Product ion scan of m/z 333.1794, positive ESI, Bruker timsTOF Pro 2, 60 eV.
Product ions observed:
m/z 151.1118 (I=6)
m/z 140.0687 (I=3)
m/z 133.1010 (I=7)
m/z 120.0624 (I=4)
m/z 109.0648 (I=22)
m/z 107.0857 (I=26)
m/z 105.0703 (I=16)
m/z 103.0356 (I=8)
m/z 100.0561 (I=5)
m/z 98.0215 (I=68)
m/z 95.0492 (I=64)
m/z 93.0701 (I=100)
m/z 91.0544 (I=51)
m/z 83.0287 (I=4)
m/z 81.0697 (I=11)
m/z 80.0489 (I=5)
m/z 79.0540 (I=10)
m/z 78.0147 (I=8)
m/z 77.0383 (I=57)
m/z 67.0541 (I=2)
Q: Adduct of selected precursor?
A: [M+H]+
Q: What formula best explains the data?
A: C16H23F3N2O2
Q: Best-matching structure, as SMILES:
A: O=C(NC(C1CC1)C(F)(F)F)NC12CC3CC(CC(O)(C3)C1)C2
